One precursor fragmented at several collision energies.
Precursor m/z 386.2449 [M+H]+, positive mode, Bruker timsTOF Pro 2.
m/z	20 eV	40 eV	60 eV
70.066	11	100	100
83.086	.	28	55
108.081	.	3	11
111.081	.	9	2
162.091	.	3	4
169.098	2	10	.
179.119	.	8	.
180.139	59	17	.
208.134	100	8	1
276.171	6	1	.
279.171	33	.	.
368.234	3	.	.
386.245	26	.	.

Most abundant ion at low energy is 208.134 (C12H18NO2+); at high energy it is 70.066 (C4H8N+).
Fragments	279.171 C15H23N2O3+; 208.134 C12H18NO2+; 180.139 C11H18NO+; 169.098 C8H13N2O2+; 108.081 C7H10N+; 83.086 C6H11+; 70.066 C4H8N+
Formula	C22H31N3O3
Smiles	CN(C(=O)CCNC(=O)C1CCCN1C(=O)C1CCCCC1)c1ccccc1
